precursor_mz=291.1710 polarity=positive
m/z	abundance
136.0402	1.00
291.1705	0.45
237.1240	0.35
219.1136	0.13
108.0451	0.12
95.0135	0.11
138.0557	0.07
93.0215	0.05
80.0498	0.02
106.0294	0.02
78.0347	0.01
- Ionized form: [M+H]+
- Candidate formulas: C13H23FN2O4 (-1.6 ppm), C16H22N2O3 (+2.3 ppm), C10H23N6O2P (+5.9 ppm); 14 CHNOPSFCl formulas within 10 ppm
- what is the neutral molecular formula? C16H22N2O3
- Peak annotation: 237.1240 C12H17N2O3+, 219.1136 C12H15N2O2+, 138.0557 C7H8NO2+, 136.0402 C7H6NO2+, 108.0451 C6H6NO+, 93.0215 C5H3NO+
- Total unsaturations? 7
- Please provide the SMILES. COc1ccc(C(=O)N2CCC(OCC3CC3)CC2)cn1
- Instrument: Bruker timsTOF Pro 2
- Which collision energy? stepped 20/40/60 eV
- CCS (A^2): 174.0
